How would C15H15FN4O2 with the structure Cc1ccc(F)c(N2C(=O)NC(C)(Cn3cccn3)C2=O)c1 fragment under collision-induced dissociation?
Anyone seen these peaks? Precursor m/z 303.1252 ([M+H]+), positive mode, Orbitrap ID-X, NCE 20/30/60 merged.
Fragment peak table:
54.0336 : 13 "C3H4N+"
56.0493 : 10 "C3H6N+"
69.0446 : 8 "C3H5N2+"
80.0492 : 23
81.0444 : 9 "C4H5N2+"
82.0284 : 13 "C4H4NO+"
107.0602 : 17 "C6H7N2+"
124.0555 : 9 "C7H7FN+"
124.0869 : 20 "C6H10N3+"
150.0661 : 100 "C7H8N3O+"
178.0612 : 65 "C8H8N3O2+"
303.1256 : 49 "C15H16FN4O2+"
